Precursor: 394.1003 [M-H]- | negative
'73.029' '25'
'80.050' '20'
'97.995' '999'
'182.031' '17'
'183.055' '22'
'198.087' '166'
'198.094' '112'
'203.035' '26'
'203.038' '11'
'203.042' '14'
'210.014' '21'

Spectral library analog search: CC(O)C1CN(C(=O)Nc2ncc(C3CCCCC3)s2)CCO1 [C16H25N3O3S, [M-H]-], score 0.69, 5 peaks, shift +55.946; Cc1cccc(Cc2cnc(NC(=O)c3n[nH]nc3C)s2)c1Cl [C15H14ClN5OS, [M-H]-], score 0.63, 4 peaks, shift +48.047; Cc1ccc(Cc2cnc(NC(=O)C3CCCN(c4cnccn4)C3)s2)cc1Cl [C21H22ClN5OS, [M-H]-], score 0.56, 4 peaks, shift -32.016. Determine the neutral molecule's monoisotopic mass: 395.1070. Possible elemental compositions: C9H15F6N9S (+0.1 ppm), C19H17F4N3S (-0.9 ppm), C18H22ClN3O3S (+1.4 ppm), C15H23ClFN3O4S (-1.5 ppm), C11H21N7O5S2 (+7.6 ppm); 166 CHNOPSFCl formulas within 10 ppm. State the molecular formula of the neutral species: C18H22ClN3O3S. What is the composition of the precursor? C18H21ClN3O3S-. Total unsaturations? 9. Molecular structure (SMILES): O1CCN(C(=O)Nc2ncc(Cc3ccc(C)c(Cl)c3)s2)CC1COC. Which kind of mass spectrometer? Bruker timsTOF Pro 2. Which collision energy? 60 eV. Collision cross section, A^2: 205.9.
